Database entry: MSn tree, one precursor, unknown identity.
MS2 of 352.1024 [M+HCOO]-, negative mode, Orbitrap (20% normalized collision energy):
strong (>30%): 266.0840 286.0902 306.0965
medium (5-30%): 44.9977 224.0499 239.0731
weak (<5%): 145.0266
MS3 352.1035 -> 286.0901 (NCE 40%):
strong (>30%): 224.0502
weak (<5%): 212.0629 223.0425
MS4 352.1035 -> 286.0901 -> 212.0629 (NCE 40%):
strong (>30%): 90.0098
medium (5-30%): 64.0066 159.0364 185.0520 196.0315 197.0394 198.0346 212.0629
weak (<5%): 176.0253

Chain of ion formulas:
C15H13F3N5O2- -(CH3FO2)-> C14H10F2N5-
Formula: C14H12F3N5
Smiles: Cn1ncc2c(NCCc3ccc(F)c(F)c3F)ncnc21
Name: 1-methyl-N-[2-(2,3,4-trifluorophenyl)ethyl]-1H-pyrazolo[3,4-d]pyrimidin-4-amine
